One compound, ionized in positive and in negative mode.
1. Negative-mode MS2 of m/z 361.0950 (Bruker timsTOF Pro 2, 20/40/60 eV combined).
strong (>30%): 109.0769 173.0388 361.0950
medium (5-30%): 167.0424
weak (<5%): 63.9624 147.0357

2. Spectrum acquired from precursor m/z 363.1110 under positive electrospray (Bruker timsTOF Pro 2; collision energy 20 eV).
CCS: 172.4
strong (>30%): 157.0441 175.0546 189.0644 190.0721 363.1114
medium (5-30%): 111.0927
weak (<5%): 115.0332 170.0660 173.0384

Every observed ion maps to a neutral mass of 362.1023 from 361.0950 as [M-H]-, 362.1037 from 363.1110 as [M+H]+.
Formula: C14H17F3N4O2S
Fragments: from the [M-H]- precursor, 173.0388 C6H9N2O2S-, 167.0424 C8H5F2N2-, 109.0769 C6H9N2-
Smiles: CCn1cc(S(=O)(=O)Nc2ccccc2NCC(F)(F)F)nc1C
